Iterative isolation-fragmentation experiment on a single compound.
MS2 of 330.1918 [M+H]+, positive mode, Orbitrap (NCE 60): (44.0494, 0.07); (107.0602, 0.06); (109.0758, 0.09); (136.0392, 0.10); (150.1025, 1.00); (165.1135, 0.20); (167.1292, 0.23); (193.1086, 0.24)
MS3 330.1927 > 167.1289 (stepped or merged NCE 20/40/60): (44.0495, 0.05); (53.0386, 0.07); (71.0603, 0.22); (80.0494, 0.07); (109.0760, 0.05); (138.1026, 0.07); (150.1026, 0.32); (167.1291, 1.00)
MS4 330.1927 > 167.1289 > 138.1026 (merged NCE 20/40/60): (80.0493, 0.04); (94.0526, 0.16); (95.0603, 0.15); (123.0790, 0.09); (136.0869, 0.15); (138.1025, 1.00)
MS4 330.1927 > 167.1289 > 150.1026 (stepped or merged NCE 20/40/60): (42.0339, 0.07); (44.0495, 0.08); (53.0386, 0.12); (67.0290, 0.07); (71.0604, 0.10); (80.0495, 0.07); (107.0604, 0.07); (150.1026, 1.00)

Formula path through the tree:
C17H24N5O2+ -(C9H9NO2)-> C8H15N4+ -(CH3N)-> C7H12N3+
C17H24N5O2+ -(C9H9NO2)-> C8H15N4+ -(H3N)-> C8H12N3+
Formula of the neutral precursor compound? C17H23N5O2
SMILES: CCOc1ccccc1NC(=O)NCc1cc(C)nc(N(C)C)n1
